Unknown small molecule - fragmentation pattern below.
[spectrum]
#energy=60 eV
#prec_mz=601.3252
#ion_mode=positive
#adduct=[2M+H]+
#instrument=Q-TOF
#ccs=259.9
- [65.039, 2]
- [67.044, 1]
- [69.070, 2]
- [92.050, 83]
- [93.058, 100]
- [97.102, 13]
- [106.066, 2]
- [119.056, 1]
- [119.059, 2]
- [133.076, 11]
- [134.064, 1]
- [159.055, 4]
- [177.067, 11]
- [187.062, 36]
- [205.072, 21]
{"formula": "C16H20N4O2", "smiles": "O=C(OCC1CCCCC1)c1cn(Cc2cccnc2)nn1"}
